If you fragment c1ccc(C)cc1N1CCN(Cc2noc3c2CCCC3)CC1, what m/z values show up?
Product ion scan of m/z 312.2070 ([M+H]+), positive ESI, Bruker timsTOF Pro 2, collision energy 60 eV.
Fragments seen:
Major, >30%: m/z 118.0658 [C8H8N+]	91.0548 [C7H7+]	146.0969 [C10H12N+]	134.0972 [C9H12N+]	174.1157 [C11H14N2+]
Moderate, 5-30%: m/z 159.0923 [C10H11N2+]	131.0744 [C9H9N+]	130.0659 [C9H8N+]
